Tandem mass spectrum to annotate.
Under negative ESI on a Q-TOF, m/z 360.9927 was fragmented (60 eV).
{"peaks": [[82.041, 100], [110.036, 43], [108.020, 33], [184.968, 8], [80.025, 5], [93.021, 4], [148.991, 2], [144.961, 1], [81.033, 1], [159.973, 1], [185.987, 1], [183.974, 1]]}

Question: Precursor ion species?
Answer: [M-H]-
Question: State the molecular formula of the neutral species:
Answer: C12H12Cl2N4O3S
Question: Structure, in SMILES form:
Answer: O=S(=O)(c1cc(Cl)cc(Cl)c1)N1CCOCC1c1nc[nH]n1
